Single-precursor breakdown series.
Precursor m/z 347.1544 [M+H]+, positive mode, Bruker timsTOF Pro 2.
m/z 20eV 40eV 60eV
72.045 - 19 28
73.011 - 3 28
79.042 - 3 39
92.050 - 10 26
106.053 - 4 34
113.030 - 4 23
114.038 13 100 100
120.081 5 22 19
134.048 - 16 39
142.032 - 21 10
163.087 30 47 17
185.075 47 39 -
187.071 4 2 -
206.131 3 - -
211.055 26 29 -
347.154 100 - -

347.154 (C17H23N4O2S+) rules the low-energy spectrum, and 114.038 (C5H8NS+) rules the high-energy one.
Fragments: 185.075 C8H13N2OS+; 163.087 C9H11N2O+; 142.032 C6H8NOS+; 134.048 C7H6N2O+; 120.081 C8H10N+; 114.038 C5H8NS+; 113.030 C5H7NS+; 106.053 C6H6N2+
Formula: C17H22N4O2S
Smiles: C1CN(C(=O)NC(CC)c2ccncc2)CC(c2nc(C)cs2)O1
